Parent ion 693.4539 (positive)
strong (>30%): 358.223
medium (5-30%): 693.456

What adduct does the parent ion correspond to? [2M+Na]+
What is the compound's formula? C17H29N5O2
Proposed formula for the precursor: C34H58N10NaO4+
Rings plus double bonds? 6
Instrument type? Bruker timsTOF Pro 2
Which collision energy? 20 eV
Collision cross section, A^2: 252.0
